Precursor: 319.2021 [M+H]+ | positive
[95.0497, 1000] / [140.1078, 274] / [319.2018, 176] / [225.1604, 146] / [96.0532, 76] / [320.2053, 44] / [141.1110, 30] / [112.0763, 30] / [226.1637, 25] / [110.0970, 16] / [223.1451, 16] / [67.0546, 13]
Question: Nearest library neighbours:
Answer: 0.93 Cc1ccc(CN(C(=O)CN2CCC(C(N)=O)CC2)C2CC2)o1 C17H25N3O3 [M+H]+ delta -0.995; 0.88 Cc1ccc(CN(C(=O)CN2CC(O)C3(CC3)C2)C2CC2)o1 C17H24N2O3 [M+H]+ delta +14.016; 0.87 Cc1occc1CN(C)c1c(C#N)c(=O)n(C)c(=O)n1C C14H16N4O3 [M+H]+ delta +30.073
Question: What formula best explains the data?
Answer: C18H26N2O3
Question: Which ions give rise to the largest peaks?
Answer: 225.1604 C12H21N2O2+; 140.1078 C8H14NO+; 112.0763 C6H10NO+; 95.0497 C6H7O+
Question: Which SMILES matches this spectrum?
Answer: Cc1ccc(CN(C(=O)CN2CCOC3CCCC32)C2CC2)o1
Question: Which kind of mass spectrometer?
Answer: Bruker timsTOF Pro 2
Question: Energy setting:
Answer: stepped 20/40/60 eV
Question: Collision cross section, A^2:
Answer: 176.6
